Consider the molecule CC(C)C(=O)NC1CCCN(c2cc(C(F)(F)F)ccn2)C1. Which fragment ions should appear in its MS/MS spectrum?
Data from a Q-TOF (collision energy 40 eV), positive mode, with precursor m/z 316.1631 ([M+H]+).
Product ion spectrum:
major: m/z 229.095 [C11H12F3N2+] 175.048 [C7H6F3N2+]
moderate: m/z 201.064 [C9H8F3N2+]
minor: m/z 187.048 [C8H6F3N2+] 163.048 [C6H6F3N2+] 154.123 [C9H16NO+] 146.022 [C6H3F3N+] 84.082 [C5H10N+]
CCS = 170.1
